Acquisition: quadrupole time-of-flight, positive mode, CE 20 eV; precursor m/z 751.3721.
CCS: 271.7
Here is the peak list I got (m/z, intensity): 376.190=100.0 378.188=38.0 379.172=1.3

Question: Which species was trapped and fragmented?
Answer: [2M+H]+
Question: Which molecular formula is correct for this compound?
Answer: C19H26ClN5O
